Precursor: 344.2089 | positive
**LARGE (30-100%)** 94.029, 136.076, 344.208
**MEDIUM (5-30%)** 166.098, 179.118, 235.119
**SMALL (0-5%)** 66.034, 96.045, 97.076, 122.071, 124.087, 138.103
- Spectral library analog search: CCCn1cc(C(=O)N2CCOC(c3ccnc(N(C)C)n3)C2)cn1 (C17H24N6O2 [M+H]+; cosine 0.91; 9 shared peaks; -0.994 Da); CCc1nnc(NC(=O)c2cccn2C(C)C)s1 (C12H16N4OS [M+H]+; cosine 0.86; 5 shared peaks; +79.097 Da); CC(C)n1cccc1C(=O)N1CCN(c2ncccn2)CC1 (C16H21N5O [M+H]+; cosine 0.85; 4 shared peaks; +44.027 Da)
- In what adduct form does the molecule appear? [M+H]+
- Give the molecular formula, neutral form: C18H25N5O2
- Note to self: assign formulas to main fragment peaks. 179.118 C10H15N2O+; 136.076 C8H10NO+; 94.029 C5H4NO+
- Determine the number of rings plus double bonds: 9
- What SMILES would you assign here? c1cc(C(=O)N2CCOC(c3ccnc(N(C)C)n3)C2)n(C(C)C)c1
- Which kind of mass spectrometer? Bruker timsTOF Pro 2
- Collision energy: stepped 20/40/60 eV
- Collision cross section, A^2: 186.4
